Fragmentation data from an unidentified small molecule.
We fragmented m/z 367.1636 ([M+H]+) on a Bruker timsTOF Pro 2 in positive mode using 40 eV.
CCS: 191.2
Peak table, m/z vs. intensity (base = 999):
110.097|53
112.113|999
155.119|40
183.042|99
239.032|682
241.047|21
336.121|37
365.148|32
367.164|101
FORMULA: C19H21F3N2O2
GROUPS: amide; tertiary amine; benzene ring; piperidine; furan; trifluoromethyl
NAME: N-[(1-methylpiperidin-4-yl)methyl]-5-[3-(trifluoromethyl)phenyl]furan-2-carboxamide
SMILES: CN1CCC(CNC(=O)c2ccc(-c3cccc(C(F)(F)F)c3)o2)CC1
